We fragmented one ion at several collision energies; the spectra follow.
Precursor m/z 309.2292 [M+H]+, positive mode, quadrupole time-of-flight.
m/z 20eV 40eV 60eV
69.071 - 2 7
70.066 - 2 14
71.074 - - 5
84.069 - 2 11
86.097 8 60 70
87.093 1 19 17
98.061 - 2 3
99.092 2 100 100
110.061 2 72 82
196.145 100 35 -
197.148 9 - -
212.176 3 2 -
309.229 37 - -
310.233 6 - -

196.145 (C10H18N3O+) rules the low-energy spectrum, and 99.092 (C5H11N2+) rules the high-energy one.
Question: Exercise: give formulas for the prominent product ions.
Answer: 196.145 C10H18N3O+, 110.061 C6H8NO+, 99.092 C5H11N2+, 87.093 C4H11N2+, 86.097 C5H12N+, 84.069 C4H8N2+, 70.066 C4H8N+
Question: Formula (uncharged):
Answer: C16H28N4O2
Question: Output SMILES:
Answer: Cc1nc(CN2CCN(C(=O)C(N)C(C)(C)C)CC2)oc1C
